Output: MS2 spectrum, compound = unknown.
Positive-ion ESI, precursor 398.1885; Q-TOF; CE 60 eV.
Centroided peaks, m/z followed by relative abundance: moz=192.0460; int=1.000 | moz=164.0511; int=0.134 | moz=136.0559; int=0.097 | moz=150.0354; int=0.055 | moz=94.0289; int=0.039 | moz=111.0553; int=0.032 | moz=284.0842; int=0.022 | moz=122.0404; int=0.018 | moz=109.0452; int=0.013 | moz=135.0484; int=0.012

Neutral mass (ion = [M+H]+): 398.1885 - 1.0073 = 397.1812 Da.
Taking C22H24FN3O3 from the 86 candidates at 10 ppm (+2.7 ppm error, RDBE 12).
Diagnostic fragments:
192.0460 C10H7FNO2+, loss of C12H18N2O
164.0511 C9H7FNO+, loss of C13H18N2O2
150.0354 C8H5FNO+, loss of C14H20N2O2
136.0559 C8H7FN+, loss of C14H18N2O3
111.0553 C5H7N2O+, loss of C17H18FNO2
94.0289 C5H4NO+, loss of C17H21FN2O2
Fragment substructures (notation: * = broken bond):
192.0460 *C(=O)c1cc2c(cc1F)NC(=O)CC2
164.0511 *c1cc2c(cc1F)NC(=O)CC2
111.0553 *Nc1ncccc1O*
94.0289 *Oc1cccnc1*
Compound: O=C1CCc2cc(C(=O)Nc3ncccc3OCC3CCCCC3)c(F)cc2N1; Formula: C22H24FN3O3
